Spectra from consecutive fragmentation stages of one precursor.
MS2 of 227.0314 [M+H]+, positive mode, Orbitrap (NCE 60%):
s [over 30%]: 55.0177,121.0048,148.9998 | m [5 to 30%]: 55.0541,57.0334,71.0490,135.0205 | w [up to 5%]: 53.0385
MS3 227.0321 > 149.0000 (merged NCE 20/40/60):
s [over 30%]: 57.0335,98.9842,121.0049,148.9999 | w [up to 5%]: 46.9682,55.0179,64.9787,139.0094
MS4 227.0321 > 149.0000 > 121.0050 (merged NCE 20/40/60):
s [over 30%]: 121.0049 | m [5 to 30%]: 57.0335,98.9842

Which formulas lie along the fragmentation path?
C6H12O7P+ -(C2H6O3)-> C4H6O4P+ -(CO)-> C3H6O3P+
Formula	C6H11O7P
Class	Carboxylic acids and derivatives / Dicarboxylic acids and derivatives
Smiles	O=C(O)CCC(CP(=O)(O)O)C(=O)O
Name	2-(phosphonomethyl)pentanedioic acid
